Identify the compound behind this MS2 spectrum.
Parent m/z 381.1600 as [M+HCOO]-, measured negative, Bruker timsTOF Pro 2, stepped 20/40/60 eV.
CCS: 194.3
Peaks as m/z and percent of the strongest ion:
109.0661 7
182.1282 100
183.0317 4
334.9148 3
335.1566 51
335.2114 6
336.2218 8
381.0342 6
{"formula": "C16H24N4O2S", "smiles": "O=C(CN1CCN(C(=O)NCCc2ccsc2)CC1)NC1CC1", "name": "4-[(cyclopropylcarbamoyl)methyl]-N-[2-(thiophen-3-yl)ethyl]piperazine-1-carboxamide"}
